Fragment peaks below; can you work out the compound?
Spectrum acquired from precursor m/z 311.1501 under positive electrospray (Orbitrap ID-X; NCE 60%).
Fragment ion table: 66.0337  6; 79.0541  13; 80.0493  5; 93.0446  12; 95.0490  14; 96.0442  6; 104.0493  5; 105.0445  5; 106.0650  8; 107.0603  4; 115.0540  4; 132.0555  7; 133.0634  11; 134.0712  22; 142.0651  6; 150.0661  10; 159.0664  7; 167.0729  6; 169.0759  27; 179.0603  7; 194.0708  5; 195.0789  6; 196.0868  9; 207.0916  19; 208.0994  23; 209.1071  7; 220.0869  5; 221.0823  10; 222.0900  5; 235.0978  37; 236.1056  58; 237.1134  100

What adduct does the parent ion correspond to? [M+H]+. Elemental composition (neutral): C17H18N4O2. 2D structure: CCOC(C(=O)Nc1cnc2n[nH]c(C)c2c1)c1ccccc1.
